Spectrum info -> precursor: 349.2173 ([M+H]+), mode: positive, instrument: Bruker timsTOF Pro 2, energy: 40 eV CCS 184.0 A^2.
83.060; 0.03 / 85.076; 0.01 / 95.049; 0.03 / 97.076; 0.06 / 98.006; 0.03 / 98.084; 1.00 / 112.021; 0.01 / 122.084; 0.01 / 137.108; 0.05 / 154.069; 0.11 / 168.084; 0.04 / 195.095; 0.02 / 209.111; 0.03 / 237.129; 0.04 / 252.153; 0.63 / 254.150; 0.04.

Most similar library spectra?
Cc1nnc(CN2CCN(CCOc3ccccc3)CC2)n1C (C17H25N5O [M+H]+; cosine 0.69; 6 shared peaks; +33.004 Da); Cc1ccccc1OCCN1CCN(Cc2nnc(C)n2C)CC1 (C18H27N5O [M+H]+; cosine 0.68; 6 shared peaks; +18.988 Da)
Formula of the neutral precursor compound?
C17H28N6S
Determine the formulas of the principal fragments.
252.153 C13H22N3S+, 168.084 C9H14NS+, 154.069 C8H12NS+, 98.084 C5H10N2+, 97.076 C5H9N2+
Q: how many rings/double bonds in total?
7
What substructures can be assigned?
tertiary amine; piperazine; thiazole
Proposed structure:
CCn1ncnc1CN1CCN(Cc2csc(C(C)(C)C)n2)CC1
